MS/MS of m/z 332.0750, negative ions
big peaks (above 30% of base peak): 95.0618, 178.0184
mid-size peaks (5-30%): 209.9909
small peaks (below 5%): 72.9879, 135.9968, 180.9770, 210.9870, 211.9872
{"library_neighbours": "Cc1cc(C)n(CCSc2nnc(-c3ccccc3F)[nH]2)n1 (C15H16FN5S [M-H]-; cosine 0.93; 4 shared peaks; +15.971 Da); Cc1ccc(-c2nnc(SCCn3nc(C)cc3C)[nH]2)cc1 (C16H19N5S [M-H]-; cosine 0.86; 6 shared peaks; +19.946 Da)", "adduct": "[M-H]-", "neutral_mass": "333.0815", "formula": "C15H16ClN5S", "groups": "thioether, benzene ring, pyrazole, aryl chloride", "smiles": "Cc1cc(C)n(CCSc2nnc(-c3ccc(Cl)cc3)[nH]2)n1", "instrument": "Bruker timsTOF Pro 2", "collision_energy": "60 eV", "ccs": "182.0"}
